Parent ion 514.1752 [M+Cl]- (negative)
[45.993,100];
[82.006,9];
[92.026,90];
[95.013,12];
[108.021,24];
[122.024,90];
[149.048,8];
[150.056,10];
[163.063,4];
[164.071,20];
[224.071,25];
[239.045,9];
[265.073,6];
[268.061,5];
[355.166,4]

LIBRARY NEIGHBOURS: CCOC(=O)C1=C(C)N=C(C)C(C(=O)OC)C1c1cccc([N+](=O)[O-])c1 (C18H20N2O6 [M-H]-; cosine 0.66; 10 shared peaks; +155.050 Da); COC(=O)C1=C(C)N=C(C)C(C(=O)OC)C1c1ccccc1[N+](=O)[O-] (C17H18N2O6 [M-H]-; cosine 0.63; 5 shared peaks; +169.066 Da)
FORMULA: C26H29N3O6
FRAGMENTS: 224.071 C14H10NO2-, 164.071 C9H10NO2-, 122.024 C6H4NO2-, 95.013 C5H3O2-, 45.993 NO2-
RDBE: 14
CLASS: Pyridines and derivatives / Hydropyridines
NAME: Nicardipine
SMILES: N(C)(CCOC(=O)C1=C(C)NC(C)=C(C(=O)OC)C1c1cccc([N+](=O)[O-])c1)Cc1ccccc1
INSTRUMENT: Orbitrap ID-X
COLLISION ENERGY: 60% (normalized)
